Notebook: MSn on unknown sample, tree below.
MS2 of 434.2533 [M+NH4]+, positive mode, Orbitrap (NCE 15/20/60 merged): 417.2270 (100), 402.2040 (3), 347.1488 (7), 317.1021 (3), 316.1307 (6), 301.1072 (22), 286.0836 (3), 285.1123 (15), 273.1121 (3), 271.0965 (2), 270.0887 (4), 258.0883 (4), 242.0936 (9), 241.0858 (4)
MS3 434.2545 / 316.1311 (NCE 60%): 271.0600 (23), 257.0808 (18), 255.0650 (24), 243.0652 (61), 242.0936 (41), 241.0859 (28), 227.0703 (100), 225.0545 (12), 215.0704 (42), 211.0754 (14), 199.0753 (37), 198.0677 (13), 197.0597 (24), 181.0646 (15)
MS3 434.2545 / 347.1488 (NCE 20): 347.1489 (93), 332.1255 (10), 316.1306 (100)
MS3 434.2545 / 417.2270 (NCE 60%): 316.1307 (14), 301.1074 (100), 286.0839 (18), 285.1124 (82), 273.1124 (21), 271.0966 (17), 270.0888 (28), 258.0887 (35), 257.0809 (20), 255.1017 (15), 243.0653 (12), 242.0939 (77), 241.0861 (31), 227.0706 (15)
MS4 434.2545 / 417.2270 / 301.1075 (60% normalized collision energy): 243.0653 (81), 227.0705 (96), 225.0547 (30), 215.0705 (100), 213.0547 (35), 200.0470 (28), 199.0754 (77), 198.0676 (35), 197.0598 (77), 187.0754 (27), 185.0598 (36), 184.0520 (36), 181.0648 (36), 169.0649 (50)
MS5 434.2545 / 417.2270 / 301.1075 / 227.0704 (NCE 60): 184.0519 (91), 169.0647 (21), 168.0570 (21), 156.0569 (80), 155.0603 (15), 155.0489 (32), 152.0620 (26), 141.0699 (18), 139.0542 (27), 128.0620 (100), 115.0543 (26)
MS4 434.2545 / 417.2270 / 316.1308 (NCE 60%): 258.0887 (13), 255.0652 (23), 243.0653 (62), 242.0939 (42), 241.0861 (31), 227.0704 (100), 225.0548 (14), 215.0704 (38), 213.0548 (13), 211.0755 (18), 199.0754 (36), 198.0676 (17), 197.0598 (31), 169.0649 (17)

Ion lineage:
C24H36NO6+, minus C6H16NO gives C18H20O5+
C24H36NO6+, minus C5H13N gives C19H23O6+
C24H36NO6+, minus H3N gives C24H33O6+, minus C7H16O gives C17H17O5+
C24H36NO6+, minus H3N gives C24H33O6+, minus C6H13O gives C18H20O5+
1. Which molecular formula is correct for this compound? C24H32O6
2. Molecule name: schisandrin A
3. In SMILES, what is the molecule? COc1cc2c(c(OC)c1OC)-c1c(cc(OC)c(OC)c1OC)CC(C)C(C)C2
